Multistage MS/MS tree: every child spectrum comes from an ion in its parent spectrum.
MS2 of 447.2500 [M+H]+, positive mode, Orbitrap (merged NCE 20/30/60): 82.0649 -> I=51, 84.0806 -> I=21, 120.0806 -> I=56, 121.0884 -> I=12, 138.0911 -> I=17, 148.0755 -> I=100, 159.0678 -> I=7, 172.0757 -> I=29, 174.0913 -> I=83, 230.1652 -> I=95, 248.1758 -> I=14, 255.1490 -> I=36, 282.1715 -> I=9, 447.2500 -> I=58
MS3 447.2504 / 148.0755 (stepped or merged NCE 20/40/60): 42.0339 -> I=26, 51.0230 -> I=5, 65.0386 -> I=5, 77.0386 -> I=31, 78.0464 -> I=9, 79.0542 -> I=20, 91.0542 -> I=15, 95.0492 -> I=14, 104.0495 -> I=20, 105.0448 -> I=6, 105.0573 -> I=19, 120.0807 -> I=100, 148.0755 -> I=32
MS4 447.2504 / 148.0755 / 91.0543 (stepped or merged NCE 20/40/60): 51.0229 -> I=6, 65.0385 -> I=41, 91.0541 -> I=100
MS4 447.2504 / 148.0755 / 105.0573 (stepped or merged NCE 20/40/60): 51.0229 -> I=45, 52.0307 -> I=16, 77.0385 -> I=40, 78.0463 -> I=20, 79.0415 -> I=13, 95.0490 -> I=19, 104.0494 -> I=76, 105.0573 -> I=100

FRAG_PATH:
C25H31N6O2+, minus C16H21N5O gives C9H10NO+, minus C2H3NO gives C7H7+
C25H31N6O2+, minus C16H21N5O gives C9H10NO+, minus C2H3O gives C7H7N+
1. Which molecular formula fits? C25H30N6O2
2. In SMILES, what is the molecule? c1ccc(N(C)C)cc1C(=O)NC1CCN(C(=O)c2cn(-c3ccc(C)c(C)c3)nn2)CC1
